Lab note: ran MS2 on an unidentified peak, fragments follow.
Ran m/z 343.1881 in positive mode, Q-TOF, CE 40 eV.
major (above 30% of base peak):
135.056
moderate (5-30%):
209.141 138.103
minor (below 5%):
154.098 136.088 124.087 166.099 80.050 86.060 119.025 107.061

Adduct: [M+H]+
Formula: C17H22N6O2
Smiles: Cc1ccc(NC(=O)N2CCOC(c3ccnc(N(C)C)n3)C2)cn1
Name: 2-[2-(dimethylamino)pyrimidin-4-yl]-N-(6-methylpyridin-3-yl)morpholine-4-carboxamide
